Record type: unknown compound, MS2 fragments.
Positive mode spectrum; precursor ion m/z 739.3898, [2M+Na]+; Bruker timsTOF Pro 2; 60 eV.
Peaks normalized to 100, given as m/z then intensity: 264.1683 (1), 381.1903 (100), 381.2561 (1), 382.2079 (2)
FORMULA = C19H26N4O3
RDBE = 9
GROUPS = amide, methoxy, pyridine, pyrrolidine, pyrazole
SMILES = COC1CC(COc2cccnc2)N(C(=O)CCc2cnn(C)c2C)C1
